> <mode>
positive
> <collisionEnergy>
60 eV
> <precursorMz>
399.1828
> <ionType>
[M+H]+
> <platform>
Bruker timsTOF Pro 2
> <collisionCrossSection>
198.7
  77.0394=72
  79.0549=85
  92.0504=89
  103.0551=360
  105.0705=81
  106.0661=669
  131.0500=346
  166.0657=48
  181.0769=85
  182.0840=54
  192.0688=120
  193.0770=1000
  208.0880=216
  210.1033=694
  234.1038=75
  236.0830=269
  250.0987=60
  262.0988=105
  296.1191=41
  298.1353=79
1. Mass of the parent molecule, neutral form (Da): 398.1743
2. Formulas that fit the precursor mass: C13H25ClF2N8O2 (-0.5 ppm), C24H22N4O2 (+3.1 ppm), C9H20F6N10O (+7.4 ppm), C12H27ClN8O5 (-9.5 ppm); 107 CHNOPSFCl formulas within 10 ppm
3. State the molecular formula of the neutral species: C24H22N4O2
4. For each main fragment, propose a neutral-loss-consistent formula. 210.1033 C13H12N3+, 193.0770 C13H9N2+, 131.0500 C9H7O+, 106.0661 C7H8N+, 103.0551 C8H7+
5. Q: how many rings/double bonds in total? 16
6. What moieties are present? amide; benzene ring; imidazole
7. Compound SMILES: c1cccc2[nH]c(-c3cccc(NC(=O)CC(NC(C)=O)c4ccccc4)c3)nc12
8. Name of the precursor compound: N-[3-(1H-1,3-benzodiazol-2-yl)phenyl]-3-acetamido-3-phenylpropanamide
